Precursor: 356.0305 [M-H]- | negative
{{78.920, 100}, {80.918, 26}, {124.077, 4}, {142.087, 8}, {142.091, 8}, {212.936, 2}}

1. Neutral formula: C15H17BrFNO3
2. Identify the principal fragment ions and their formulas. 142.087 C7H12NO2-, 124.077 C7H10NO-, 78.920 Br-
3. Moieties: carboxylic acid, amide, benzene ring, aryl fluoride, aryl bromide
4. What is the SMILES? O=C(Cc1ccc(F)c(Br)c1)NC1CCC(C(=O)O)CC1
5. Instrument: Bruker timsTOF Pro 2
6. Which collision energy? 60 eV
7. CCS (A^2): 172.9
